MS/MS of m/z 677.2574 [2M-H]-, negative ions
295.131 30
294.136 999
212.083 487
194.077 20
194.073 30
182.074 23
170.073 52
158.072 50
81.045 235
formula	C17H17N5O3
precursor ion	C34H33N10O6-
rdbe	12
smiles	Cc1cnn(CCC(=O)Nc2cccc(-n3ccc(C(=O)O)n3)c2)c1
name	1-{3-[3-(4-methyl-1H-pyrazol-1-yl)propanamido]phenyl}-1H-pyrazole-3-carboxylic acid
instrument	Bruker timsTOF Pro 2
collision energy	60 eV
ccs	270.8
